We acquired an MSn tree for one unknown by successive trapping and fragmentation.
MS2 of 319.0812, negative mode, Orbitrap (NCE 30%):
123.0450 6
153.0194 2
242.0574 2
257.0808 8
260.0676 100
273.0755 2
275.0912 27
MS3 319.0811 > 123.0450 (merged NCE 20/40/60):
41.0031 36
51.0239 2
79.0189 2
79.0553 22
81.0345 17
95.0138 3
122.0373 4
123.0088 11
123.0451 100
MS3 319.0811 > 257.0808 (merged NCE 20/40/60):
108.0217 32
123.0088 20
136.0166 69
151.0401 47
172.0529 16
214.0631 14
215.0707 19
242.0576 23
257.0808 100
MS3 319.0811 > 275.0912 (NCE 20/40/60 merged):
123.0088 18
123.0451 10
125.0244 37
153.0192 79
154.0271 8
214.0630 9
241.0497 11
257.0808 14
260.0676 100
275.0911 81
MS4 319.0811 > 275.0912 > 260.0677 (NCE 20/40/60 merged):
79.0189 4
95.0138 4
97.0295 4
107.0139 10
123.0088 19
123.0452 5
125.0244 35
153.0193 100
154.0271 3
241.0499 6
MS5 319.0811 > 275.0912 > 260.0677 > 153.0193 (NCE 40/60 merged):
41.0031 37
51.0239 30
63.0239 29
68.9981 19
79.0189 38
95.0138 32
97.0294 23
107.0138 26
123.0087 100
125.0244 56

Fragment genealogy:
C16H15O7- -(C9H8O5)-> C7H7O2-
C16H15O7- -(CH2O3)-> C15H13O4-
C16H15O7- -(CO2)-> C15H15O5- -(CH3)-> C14H12O5- -(C7H7O)-> C7H5O4-
adduct	[M-H]-
formula	C16H16O7
smiles	COc1cc(O)c(Oc2cc(C)cc(O)c2C(=O)O)c(CO)c1
name	barceloneic acid A
